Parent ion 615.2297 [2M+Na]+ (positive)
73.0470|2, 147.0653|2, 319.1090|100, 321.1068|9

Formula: C14H20N2O3S
Fragments: 319.1090 C14H20N2NaO3S+
Rdbe: 6
Instrument: Bruker timsTOF Pro 2
Collision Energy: 60 eV
Ccs: 226.6
